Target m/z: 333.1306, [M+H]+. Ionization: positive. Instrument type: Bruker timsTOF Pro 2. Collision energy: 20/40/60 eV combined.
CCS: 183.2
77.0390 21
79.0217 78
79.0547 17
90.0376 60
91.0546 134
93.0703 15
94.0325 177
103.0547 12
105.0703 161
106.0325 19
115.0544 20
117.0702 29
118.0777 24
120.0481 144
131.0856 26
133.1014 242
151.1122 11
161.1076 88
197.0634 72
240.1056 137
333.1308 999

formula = C14H24N2O3S2
precursor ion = C14H25N2O3S2+
diagnostic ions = 77.0390 = phenyl
smiles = O=S(=O)(NCCN=S(C)(C)=O)c1ccc(C(C)(C)C)cc1
